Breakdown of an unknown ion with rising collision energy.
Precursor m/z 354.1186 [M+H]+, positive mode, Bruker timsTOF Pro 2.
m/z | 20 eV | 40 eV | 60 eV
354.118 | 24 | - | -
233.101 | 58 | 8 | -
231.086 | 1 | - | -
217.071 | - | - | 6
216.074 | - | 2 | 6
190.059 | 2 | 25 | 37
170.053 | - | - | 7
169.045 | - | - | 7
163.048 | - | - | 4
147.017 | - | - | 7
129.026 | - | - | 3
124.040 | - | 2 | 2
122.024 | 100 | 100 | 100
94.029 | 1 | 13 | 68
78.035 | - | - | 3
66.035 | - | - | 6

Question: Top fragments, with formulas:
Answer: 233.101 C9H12F3N4+; 190.059 C7H7F3N3+; 122.024 C6H4NO2+; 94.029 C5H4NO+
Question: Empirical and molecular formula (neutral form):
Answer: C15H14F3N5O2
Question: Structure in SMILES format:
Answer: O=C(c1ccc(=O)[nH]c1)N1CCN(c2nccc(C(F)(F)F)n2)CC1
